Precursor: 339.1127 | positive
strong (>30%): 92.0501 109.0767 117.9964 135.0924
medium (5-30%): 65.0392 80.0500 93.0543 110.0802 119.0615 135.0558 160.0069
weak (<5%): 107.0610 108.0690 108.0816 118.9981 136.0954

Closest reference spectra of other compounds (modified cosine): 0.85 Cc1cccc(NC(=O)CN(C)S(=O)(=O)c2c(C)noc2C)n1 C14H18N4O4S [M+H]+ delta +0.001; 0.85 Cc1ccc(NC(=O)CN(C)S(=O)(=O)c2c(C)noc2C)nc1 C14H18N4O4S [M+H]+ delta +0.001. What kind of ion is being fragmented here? [M+H]+. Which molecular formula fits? C14H18N4O4S. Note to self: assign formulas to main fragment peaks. 117.9964 C3H4NO2S+; 109.0767 C6H9N2+; 92.0501 C6H6N+. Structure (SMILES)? Cc1cccc(NC(=O)C(C)NS(=O)(=O)c2c(C)noc2C)n1. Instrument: Bruker timsTOF Pro 2. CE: 60 eV. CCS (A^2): 176.7.
